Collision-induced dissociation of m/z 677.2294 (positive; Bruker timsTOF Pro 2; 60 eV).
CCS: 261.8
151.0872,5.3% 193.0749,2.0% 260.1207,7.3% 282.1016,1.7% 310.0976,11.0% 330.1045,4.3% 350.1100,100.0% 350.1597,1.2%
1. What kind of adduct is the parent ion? [2M+Na]+
2. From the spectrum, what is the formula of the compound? C15H16F3N3O2
3. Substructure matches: amide, benzene ring, pyrazole, aryl fluoride
4. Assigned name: N-[2-(difluoromethoxy)-5-fluorophenyl]-1-methyl-5-(propan-2-yl)-1H-pyrazole-3-carboxamide
5. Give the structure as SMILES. CC(C)c1cc(C(=O)Nc2cc(F)ccc2OC(F)F)nn1C
